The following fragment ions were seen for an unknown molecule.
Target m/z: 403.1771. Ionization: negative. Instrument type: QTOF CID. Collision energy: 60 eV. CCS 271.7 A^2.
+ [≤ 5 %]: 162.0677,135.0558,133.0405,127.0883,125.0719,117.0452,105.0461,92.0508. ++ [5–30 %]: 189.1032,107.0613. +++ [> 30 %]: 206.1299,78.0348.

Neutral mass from [M+HCOO]-: 403.1771 - 44.9982 = 358.1789 Da.
Of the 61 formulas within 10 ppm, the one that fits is C19H23FN4O2 (-4.5 ppm, RDBE 10).
Here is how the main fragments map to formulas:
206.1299 C11H16N3O-, loss of C9H8FNO3
189.1032 C11H13N2O-, loss of C9H11FN2O3
125.0719 C6H9N2O-, loss of C14H15FN2O3
107.0613 C6H7N2-, loss of C14H17FN2O4
78.0348 C5H4N-, loss of C15H20FN3O4
Annotated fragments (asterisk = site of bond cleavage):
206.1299 *NC(CCC)C(=O)NCc1cccnc1
189.1032 *C(CCC)C(=O)NCc1cccnc1
107.0613 *NCc1cccnc1
78.0348 *c1cccnc1
Taken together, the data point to CCCC(NC(=O)NCc1ccc(F)cc1)C(=O)NCc1cccnc1 (C19H23FN4O2).
